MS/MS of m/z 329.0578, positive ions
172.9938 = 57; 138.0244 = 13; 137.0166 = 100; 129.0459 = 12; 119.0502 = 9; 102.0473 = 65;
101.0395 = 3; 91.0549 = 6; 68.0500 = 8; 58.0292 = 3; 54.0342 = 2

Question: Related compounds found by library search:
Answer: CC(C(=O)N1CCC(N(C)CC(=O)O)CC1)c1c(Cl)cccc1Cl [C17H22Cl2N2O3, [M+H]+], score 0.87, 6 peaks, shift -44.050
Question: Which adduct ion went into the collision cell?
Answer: [M+H]+
Question: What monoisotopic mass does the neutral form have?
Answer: 328.0494
Question: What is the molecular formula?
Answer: C13H14Cl2N4O2
Question: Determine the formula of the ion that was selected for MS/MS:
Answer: C13H15Cl2N4O2+
Question: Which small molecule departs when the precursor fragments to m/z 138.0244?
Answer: C5H8ClN4O2
Question: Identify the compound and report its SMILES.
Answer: CC(NC(=O)Cn1cc(CO)nn1)c1ccc(Cl)cc1Cl
Question: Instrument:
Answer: Orbitrap ID-X
Question: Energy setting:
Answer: NCE 60%
